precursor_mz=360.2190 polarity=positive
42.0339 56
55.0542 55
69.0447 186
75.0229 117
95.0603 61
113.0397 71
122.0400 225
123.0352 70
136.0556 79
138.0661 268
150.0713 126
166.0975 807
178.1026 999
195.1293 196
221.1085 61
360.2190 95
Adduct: [M+H]+
Formula: C19H26FN5O
Precursor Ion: C19H27FN5O+
Smiles: CCn1nc(C)c(NC(=O)NC2CCCN(c3ccccc3F)C2)c1C
Instrument: Orbitrap ID-X, MSn scans merged into one pseudo-MS2
Collision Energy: stepped or merged NCE 20/30/40/60
